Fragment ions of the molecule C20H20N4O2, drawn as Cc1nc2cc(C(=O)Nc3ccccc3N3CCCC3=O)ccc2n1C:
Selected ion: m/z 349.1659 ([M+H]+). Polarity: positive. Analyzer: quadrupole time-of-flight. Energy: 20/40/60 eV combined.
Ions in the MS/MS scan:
173.073 100
145.077 30
130.054 6
104.051 5
349.167 4
CCS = 187.9
